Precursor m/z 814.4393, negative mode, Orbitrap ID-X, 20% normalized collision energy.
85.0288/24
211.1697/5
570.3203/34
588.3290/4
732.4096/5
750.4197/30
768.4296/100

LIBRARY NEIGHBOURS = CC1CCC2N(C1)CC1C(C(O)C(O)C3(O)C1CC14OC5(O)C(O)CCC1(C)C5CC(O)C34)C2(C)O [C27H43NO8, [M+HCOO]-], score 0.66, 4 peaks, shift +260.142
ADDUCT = [M+HCOO]-
NEUTRAL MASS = 769.4401
FORMULA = C43H63NO11
NEUTRAL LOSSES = CH2O2 (formic acid from the adduct) to 768.4296
GROUPS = lactone, alcohol, methoxy
SMILES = COC1CC(OC2C(C)=CCC3CC(CC4(CCC(C)C(C5CCCCC5)O4)O3)OC(=O)C3C=C(C)C(=NO)C4OCC(=CC=CC2C)C34O)OC(C)C1O
NAME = selamectin
